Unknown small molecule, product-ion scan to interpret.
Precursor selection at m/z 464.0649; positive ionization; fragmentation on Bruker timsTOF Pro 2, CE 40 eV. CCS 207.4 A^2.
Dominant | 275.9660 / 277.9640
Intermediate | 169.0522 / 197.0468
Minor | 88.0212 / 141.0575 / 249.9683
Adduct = [M+H]+
Neutral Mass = 463.0565
Fragments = 275.9660 C12H7BrNO2+, 197.0468 C12H7NO2+, 169.0522 C11H7NO+
Formula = C20H22BrN3O3S
Rdbe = 11
Groups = amide, thioether, benzene ring, pyridine, aryl bromide
Smiles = c1(Br)cccc(Oc2ccc(C(=O)N3CSCC3C(=O)NC(C)(C)C)cn2)c1
